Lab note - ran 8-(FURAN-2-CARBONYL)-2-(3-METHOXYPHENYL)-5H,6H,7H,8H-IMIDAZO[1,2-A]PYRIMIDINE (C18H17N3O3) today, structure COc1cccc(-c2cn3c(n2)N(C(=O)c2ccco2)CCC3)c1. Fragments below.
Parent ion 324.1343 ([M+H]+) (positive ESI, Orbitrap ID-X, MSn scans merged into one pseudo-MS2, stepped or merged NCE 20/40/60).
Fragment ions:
95.012=0.26 <C5H3O2+>
158.084=0.05 <C10H10N2+>
174.079=0.05 <C10H10N2O+>
184.087=0.03 <C11H10N3+>
185.095=0.11 <C11H11N3+>
201.089=0.02 <C11H11N3O+>
213.090=0.08 <C12H11N3O+>
228.113=0.39 <C13H14N3O+>
229.121=0.10
230.129=0.04 <C13H16N3O+>
281.116=0.03
324.134=1.00 <C18H18N3O3+>
